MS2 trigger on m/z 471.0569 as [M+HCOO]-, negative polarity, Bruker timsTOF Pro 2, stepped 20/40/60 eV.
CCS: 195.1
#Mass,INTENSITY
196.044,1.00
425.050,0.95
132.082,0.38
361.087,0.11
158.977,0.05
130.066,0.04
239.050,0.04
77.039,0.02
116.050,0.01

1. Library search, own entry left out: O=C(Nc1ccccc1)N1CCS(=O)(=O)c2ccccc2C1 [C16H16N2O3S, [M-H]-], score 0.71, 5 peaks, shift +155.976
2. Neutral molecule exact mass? 426.0572
3. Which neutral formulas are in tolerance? C19H20Cl2N2O3S (+3.6 ppm), C15H21ClF5O2PS (-5.1 ppm), C19H7FN10S (+6.4 ppm), C18H18O10S (-7.9 ppm), C22H12F2O7 (+8.4 ppm); 328 CHNOPSFCl formulas within 10 ppm
4. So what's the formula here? C19H20Cl2N2O3S
5. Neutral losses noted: CH2O2 (formic acid from the adduct) to 425.050
6. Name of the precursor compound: N-[1-(2,4-dichlorophenyl)propan-2-yl]-1,1-dioxo-2,3,4,5-tetrahydro-1lambda6,4-benzothiazepine-4-carboxamide
7. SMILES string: CC(Cc1ccc(Cl)cc1Cl)NC(=O)N1CCS(=O)(=O)c2ccccc2C1
